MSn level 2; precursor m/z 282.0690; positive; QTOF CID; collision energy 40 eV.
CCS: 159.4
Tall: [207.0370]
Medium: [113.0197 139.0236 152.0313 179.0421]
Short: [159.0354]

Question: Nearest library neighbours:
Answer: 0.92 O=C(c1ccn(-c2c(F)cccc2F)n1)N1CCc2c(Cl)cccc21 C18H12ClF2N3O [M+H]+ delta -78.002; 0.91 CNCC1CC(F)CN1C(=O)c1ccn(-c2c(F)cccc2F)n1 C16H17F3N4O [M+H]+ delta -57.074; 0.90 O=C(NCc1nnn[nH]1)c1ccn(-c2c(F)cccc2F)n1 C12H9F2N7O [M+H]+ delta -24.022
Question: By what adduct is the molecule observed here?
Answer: [M+H]+
Question: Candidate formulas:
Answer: C12H9F2N3O3 (+1.9 ppm), C9H16ClN3O3S (+5.8 ppm), C12H12FN3O2S (-6.1 ppm); 39 CHNOPSFCl formulas within 10 ppm
Question: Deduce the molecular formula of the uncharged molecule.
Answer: C12H9F2N3O3
Question: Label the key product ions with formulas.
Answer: 207.0370 C10H5F2N2O+, 179.0421 C9H5F2N2+, 159.0354 C9H4FN2+, 113.0197 C6H3F2+
Question: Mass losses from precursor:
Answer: C2H5NO2 (glycine) to 207.0370
Question: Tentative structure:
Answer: O=C(O)CNC(=O)c1ccn(-c2c(F)cccc2F)n1
